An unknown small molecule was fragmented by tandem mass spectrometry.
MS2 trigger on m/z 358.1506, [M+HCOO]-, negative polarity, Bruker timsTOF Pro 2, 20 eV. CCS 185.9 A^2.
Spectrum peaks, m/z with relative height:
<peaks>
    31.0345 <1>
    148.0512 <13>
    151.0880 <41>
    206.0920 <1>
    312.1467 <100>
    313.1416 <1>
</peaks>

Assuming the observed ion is [M+HCOO]-, M is 358.1506 - 44.9982 = 313.1524 Da.
Taking C16H19N5O2 from the 25 candidates at 10 ppm (-4.7 ppm error, RDBE 10).
Fragment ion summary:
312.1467 C16H18N5O2-, loss of formic acid from the adduct (CH2O2)
151.0880 C8H11N2O-, loss of C9H9N3O3
148.0512 C7H6N3O-, loss of C10H14N2O3
Fragment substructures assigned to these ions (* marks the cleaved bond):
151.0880 *C1CCCOC1c1cn[nH]c1
148.0512 *NC(=O)c1ccc(C#N)n1C
The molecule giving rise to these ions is Cn1c(C#N)ccc1C(=O)NCC1CCCOC1c1cn[nH]c1 (C16H19N5O2).
